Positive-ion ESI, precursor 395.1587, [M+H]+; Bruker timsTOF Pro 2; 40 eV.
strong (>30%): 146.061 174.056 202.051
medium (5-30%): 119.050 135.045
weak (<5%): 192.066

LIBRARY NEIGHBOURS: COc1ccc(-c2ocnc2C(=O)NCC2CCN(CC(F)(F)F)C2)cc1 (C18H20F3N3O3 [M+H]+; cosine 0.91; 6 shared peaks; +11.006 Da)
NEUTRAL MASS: 394.1504
CANDIDATE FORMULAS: C20H21F3N2O3 (+2.5 ppm), C12H20F2N8O5 (-2.7 ppm), C28H20F2 (-4.8 ppm), C23H20F2N2O2 (+5.4 ppm), C23H26N2S2 (-5.9 ppm); 138 CHNOPSFCl formulas within 10 ppm
FORMULA: C20H21F3N2O3
PRECURSOR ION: C20H22F3N2O3+
SMILES: COc1ccc(-c2ocnc2C(=O)N2CCC(C(F)(F)F)C3(CCC3)C2)cc1
